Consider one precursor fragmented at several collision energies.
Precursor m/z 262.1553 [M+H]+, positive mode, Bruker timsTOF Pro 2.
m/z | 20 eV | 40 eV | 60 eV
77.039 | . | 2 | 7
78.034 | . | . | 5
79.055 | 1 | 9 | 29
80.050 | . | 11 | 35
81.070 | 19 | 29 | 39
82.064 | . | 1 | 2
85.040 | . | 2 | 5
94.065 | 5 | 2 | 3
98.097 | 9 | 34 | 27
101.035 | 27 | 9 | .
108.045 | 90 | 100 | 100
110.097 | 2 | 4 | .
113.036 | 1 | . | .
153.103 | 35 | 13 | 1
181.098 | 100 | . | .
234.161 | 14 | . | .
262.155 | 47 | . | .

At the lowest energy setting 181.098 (C9H13N2O2+) is the base peak; at the highest, 108.045 (C6H6NO+) is.
Q: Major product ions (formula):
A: 234.161 C13H20N3O+; 181.098 C9H13N2O2+; 153.103 C8H13N2O+; 108.045 C6H6NO+; 101.035 C3H5N2O2+; 98.097 C6H12N+; 81.070 C6H9+; 80.050 C5H6N+
Q: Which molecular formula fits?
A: C14H19N3O2
Q: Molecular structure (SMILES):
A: Cn1cccc1C(=O)N1CC(=O)NC2CCCCC21
